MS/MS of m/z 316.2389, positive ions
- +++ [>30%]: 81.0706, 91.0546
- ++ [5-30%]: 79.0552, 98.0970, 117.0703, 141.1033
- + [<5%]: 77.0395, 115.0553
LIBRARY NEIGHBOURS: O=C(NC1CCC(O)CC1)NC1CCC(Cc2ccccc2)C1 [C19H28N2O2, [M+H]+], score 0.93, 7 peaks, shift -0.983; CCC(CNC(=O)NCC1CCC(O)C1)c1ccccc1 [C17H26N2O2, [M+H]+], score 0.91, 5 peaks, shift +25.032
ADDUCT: [M+H]+
FORMULA: C19H29N3O
PRECURSOR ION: C19H30N3O+
FRAGMENTS: 91.0546 C7H7+; 81.0706 C6H9+; 79.0552 C6H7+
DIAGNOSTIC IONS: 91.0546 = benzyl/tropylium, 77.0395 = phenyl
SMILES: NC1CCCC(NC(=O)NC2CCCC(c3ccccc3)C2)C1
INSTRUMENT: Bruker timsTOF Pro 2
COLLISION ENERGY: 60 eV
CCS: 186.0
